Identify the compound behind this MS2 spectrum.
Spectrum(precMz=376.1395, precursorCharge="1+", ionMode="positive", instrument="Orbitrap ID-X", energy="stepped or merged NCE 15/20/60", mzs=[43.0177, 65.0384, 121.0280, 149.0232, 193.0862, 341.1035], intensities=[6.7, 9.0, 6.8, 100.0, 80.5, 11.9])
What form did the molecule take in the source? [M+NH4]+. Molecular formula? C19H18O7. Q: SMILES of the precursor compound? CC(=O)c1cc(C(O)C(C)O)ccc1OC(=O)c1ccc2c(c1)OCO2.
